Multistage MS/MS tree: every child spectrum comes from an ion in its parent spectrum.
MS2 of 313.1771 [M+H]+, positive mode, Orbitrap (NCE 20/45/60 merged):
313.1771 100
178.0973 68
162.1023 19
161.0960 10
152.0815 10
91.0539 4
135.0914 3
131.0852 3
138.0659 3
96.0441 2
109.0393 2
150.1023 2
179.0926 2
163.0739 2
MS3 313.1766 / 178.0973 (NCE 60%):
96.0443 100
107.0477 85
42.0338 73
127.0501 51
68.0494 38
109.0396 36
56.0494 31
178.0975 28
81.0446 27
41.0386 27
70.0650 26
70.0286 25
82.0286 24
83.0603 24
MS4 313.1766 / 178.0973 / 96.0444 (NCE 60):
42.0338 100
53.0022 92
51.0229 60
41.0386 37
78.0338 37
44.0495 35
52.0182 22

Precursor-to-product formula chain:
C16H21N6O+, minus C7H9N3 gives C9H12N3O+
Formula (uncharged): C16H20N6O
In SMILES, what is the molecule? COc1ccnc(N2CCN(c3cc(C4CC4)ncn3)CC2)n1
